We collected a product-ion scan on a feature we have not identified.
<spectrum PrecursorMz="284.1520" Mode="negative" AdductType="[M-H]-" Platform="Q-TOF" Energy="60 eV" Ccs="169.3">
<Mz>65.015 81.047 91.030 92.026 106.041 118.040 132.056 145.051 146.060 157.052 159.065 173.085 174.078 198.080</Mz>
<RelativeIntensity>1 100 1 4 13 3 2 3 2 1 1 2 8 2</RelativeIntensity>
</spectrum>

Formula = C15H19N5O
Smiles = Cc1nccn1-c1cncc(NC2CCOC2C2CC2)n1
